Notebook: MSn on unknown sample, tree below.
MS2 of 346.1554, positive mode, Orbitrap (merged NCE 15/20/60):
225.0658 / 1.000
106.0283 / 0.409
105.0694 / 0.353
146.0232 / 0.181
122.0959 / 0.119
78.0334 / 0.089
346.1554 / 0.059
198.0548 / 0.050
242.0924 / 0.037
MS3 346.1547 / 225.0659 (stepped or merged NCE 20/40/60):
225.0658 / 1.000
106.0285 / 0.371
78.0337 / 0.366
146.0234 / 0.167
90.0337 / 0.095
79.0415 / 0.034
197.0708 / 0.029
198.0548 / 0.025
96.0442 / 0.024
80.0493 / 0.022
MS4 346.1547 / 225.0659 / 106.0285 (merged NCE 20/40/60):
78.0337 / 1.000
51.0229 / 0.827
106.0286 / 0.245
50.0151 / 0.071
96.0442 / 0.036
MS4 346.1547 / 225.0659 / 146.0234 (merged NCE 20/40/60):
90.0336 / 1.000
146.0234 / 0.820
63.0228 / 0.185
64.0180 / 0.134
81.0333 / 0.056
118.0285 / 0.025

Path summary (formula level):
C21H20N3O2+, minus C8H11N gives C13H9N2O2+, minus C7H5NO gives C6H4NO+
C21H20N3O2+, minus C8H11N gives C13H9N2O2+, minus C5H5N gives C8H4NO2+
Adduct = [M+H]+
Formula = C21H19N3O2
Smiles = CC(NC(=O)c1ccccc1NC(=O)c1cccnc1)c1ccccc1
